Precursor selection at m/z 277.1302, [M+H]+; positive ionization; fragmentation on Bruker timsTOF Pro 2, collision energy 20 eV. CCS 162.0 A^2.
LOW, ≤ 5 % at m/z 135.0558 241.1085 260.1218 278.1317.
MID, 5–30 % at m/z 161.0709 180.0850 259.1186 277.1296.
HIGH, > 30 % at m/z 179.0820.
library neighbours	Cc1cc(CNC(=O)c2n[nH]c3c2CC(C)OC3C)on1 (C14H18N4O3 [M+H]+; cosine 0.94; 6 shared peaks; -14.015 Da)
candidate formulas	C10H17FN4O4 (-1.7 ppm), C13H16N4O3 (+2.5 ppm), C11H21N2O4P (-3.5 ppm); 17 CHNOPSFCl formulas within 10 ppm
formula	C13H16N4O3
fragments	259.1186 C13H15N4O2+; 179.0820 C9H11N2O2+; 161.0709 C9H9N2O+
rdbe	8
name	rac-(5R,7S)-5,7-dimethyl-N-[(1,2-oxazol-3-yl)methyl]-1H,4H,5H,7H-pyrano[3,4-c]pyrazole-3-carboxamide
smiles	CC1Cc2c(C(=O)NCc3ccon3)n[nH]c2C(C)O1
